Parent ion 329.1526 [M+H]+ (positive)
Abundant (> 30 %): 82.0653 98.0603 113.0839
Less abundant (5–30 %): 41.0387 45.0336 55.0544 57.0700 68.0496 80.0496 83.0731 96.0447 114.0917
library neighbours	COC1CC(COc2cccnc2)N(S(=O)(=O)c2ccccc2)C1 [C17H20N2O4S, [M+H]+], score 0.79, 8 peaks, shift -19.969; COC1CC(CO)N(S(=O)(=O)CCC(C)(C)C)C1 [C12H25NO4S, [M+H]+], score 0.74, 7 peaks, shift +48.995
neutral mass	328.1457
formula	C15H24N2O4S
fragments	113.0839 C6H11NO+; 98.0603 C5H8NO+; 82.0653 C5H8N+; 80.0496 C5H6N+; 57.0700 C4H9+
diagnostic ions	57.0700 = butyl cation
rdbe	5
smiles	COC1CC(COc2cccnc2)N(S(=O)(=O)CC(C)C)C1
instrument	Orbitrap ID-X
collision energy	NCE 60%
